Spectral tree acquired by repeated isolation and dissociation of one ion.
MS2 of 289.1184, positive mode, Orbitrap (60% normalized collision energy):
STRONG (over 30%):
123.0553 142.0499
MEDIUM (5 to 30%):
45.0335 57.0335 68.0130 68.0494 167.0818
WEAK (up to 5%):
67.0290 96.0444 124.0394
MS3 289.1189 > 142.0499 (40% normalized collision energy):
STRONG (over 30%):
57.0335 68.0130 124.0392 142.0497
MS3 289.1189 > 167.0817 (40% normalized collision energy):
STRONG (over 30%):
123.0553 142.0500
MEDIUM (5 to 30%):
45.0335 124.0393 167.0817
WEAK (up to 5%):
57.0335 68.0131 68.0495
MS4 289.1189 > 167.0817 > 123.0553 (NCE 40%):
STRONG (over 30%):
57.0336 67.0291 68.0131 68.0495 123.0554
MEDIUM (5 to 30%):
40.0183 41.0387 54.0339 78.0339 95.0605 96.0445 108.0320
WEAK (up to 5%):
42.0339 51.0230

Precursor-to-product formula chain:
C15H17N2O4+ -(C7H6O2)-> C8H11N2O2+ -(C2H4O)-> C6H7N2O+
1. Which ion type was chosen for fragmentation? [M+H]+
2. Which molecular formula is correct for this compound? C15H16N2O4
3. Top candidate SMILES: CCc1ocnc1C(=O)N1CCOc2cc(O)ccc2C1
